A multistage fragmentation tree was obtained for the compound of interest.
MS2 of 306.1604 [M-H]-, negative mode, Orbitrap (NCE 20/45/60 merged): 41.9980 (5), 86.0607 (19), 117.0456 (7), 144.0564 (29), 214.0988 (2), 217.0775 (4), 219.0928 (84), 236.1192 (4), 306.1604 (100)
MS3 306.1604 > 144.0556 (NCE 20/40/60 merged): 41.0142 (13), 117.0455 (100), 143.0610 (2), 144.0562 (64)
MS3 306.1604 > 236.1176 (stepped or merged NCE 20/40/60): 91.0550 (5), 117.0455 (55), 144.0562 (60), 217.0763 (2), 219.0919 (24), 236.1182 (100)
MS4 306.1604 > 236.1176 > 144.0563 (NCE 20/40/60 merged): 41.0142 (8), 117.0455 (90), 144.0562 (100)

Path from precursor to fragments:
C19H20N3O- -(C11H14O)-> C8H6N3-
C19H20N3O- -(C4H6O)-> C15H14N3- -(C7H8)-> C8H6N3-
Formula	C19H21N3O
Smiles	CC(C)C(=O)NC(Cc1ccccc1)c1nc2ccccc2[nH]1
